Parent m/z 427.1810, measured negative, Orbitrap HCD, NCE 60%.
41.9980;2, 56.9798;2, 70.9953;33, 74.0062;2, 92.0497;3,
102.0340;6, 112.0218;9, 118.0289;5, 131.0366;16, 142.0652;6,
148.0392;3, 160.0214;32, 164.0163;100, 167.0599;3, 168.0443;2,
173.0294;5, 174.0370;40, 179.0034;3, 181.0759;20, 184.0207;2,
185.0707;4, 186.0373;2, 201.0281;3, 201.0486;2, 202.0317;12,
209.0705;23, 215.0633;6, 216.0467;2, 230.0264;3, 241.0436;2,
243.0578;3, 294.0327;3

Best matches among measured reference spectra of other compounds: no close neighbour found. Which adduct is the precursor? [M-H]-. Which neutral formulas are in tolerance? C22H28N4O3S (+0.2 ppm), C21H30ClFN2O4 (+1.1 ppm), C22H26ClFN6 (-2.0 ppm); 70 CHNOPSFCl formulas within 5 ppm. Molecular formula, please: C22H28N4O3S. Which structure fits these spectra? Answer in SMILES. C(CN(CC)CC)CN1C(=O)C(O)=C(C(=O)c2sc(C)nc2C)C1c1ccncc1.
